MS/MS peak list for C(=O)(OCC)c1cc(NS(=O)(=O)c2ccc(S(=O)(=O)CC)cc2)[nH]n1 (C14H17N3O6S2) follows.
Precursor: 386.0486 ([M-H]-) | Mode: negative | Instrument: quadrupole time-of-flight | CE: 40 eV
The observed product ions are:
139.9940 17
141.0016 3
155.0054 3
155.9886 10
169.0331 83
181.0070 2
184.0439 4
185.0279 100
229.0855 7
232.9948 30
248.0497 2
273.0008 2
293.0473 22
386.0477 8
